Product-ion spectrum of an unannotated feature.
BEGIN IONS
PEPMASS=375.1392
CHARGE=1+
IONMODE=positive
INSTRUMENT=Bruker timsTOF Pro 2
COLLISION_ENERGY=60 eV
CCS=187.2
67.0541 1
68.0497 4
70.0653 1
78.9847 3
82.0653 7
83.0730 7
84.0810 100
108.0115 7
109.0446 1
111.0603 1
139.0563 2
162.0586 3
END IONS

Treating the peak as [M+H]+ leaves a neutral of 375.1392 - 1.0073 = 374.1319 Da.
Of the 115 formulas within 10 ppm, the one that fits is C16H23FN2O5S (+2.0 ppm, RDBE 6).
Main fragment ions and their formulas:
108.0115 C2H6NO2S+, loss of C14H18FNO3
84.0810 C5H10N+, loss of C11H14FNO5S; tetrahydropyridinium (piperidine type)
83.0730 C5H9N+, loss of C11H15FNO5S
82.0653 C5H8N+, loss of C11H16FNO5S
68.0497 C4H6N+, loss of C12H18FNO5S
These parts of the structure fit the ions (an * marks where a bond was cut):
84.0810 *C1CCN(*)CC1
83.0730 *C1CCN(*)CC1
82.0653 *C1CCN(*)CC1
These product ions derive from CS(=O)(=O)N1CCC(N(CCOc2ccc(F)cc2)CC(=O)O)CC1, molecular formula C16H23FN2O5S.
